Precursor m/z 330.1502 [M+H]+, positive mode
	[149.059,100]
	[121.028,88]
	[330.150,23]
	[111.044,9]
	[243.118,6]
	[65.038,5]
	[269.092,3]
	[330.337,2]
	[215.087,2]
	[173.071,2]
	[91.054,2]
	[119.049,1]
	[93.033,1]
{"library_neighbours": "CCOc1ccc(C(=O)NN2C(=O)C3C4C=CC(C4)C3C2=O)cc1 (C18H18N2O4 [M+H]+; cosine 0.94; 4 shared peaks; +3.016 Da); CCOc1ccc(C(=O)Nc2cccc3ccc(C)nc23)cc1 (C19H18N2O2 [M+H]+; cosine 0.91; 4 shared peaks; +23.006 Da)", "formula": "C19H20FNO3", "smiles": "c1cc(OCC)ccc1C(=O)N1CCOC(c2cccc(F)c2)C1", "instrument": "Orbitrap ID-X", "collision_energy": "NCE 20/30/60 merged"}
